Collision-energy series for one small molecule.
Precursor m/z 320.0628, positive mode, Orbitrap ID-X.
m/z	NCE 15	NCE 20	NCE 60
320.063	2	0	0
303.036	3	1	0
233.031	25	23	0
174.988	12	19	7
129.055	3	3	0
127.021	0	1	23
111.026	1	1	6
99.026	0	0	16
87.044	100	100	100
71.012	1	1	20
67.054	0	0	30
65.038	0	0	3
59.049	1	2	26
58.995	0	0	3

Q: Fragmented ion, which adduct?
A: [M+H]+
Q: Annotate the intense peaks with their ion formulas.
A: 174.988 C6H7O2S2+, 99.026 C5H7S+, 87.044 C4H7O2+, 71.012 C3H3O2+, 67.054 C5H7+, 59.049 C3H7O+
Q: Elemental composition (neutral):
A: C12H17NO5S2
Q: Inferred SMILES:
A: Cc1cc(S(=O)(=O)NC(=O)CC2OCCCO2)sc1C
Q: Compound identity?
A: N-[(4,5-dimethylthiophen-2-yl)sulfonyl]-2-(1,3-dioxan-2-yl)acetamide
